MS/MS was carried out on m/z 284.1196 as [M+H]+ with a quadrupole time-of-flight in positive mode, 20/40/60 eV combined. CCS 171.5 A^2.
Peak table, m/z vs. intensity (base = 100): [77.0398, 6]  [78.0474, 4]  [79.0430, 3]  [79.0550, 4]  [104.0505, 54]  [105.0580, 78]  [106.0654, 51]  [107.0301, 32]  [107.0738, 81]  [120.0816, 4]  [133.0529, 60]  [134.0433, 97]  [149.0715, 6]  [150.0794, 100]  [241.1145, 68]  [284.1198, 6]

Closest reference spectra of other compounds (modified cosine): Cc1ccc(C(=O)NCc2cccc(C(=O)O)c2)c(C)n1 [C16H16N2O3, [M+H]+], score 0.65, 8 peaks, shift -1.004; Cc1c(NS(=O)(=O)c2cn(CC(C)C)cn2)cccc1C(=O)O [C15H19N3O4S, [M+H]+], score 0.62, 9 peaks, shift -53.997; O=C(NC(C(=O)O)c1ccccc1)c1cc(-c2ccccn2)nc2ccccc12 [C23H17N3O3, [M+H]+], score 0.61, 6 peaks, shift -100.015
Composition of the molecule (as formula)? C16H14FN3O
Identify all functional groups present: amide; aniline nitrogen; nitrile; benzene ring; aryl fluoride
Which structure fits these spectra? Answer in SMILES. Cc1c(NCc2cc(C#N)ccc2F)cccc1C(N)=O
